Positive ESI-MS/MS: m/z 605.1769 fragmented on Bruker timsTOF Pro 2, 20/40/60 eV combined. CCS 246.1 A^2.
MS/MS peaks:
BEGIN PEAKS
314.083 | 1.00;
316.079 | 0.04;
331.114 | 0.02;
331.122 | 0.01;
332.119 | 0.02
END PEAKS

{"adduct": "[2M+Na]+", "formula": "C15H17NO3S"}
